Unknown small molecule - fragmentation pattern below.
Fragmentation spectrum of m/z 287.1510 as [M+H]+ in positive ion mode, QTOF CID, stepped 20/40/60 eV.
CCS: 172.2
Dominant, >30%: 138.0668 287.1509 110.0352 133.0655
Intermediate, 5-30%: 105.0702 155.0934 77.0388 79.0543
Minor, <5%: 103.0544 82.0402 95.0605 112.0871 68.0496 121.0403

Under [M+H]+, neutral M equals 287.1510 - 1.0073 = 286.1437 Da.
Accurate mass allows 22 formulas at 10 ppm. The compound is C15H18N4O2 (+2.6 ppm, 9 rings plus double bonds).
My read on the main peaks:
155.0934 C6H11N4O+, loss of C9H8O
138.0668 C6H8N3O+, loss of C9H11NO
133.0655 C9H9O+, loss of C6H10N4O
110.0352 C4H4N3O+, loss of C11H15NO
105.0702 C8H9+, loss of C7H10N4O2
103.0544 C8H7+, loss of C7H12N4O2
82.0402 C3H4N3+, loss of C12H15NO2
79.0543 C6H7+, loss of C9H12N4O2
77.0388 C6H5+, loss of C9H14N4O2; phenyl
Structural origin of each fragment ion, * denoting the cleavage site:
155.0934 *NC(=O)Nc1cnn(CC)c1
138.0668 *C(=O)Nc1cnn(CC)c1
133.0655 *C1CCOc2ccccc21
110.0352 *C(=O)Nc1cnn(*)c1
ID: CCn1cc(NC(=O)NC2CCOc3ccccc32)cn1  FORMULA: C15H18N4O2
